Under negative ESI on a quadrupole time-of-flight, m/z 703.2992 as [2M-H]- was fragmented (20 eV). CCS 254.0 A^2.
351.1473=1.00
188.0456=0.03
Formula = C19H20N4O3
Fragments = 351.1473 C19H19N4O3-, 188.0456 C9H6N3O2-
Smiles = Cc1[nH]c2ccnn2c(=O)c1CC(=O)N1CCC(C)c2cccc(O)c21
